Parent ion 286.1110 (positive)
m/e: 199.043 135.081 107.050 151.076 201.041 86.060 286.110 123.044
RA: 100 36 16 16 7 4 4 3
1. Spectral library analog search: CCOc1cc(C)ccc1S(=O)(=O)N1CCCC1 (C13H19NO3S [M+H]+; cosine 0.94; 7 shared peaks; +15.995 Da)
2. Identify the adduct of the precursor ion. [M+H]+
3. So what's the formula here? C13H19NO4S
4. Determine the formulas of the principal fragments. 199.043 C9H11O3S+, 135.081 C9H11O+, 107.050 C7H7O+, 86.060 C4H8NO+
5. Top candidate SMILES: CCOc1cc(C)ccc1S(=O)(=O)N1CCOCC1
6. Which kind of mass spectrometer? Bruker timsTOF Pro 2
7. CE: 20 eV
8. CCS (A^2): 161.2
